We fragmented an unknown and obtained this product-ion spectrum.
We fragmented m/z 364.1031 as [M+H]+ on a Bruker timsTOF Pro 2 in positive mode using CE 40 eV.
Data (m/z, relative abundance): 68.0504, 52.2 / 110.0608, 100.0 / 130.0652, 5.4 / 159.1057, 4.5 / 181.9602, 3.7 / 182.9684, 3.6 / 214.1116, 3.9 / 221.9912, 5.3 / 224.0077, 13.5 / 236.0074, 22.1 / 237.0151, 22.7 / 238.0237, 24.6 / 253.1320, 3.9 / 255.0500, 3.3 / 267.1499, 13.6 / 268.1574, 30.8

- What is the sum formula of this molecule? C17H22BrN3O
- Molecular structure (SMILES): c1(N2CCC(CNCc3c(C)noc3C)C2)ccc(Br)cc1
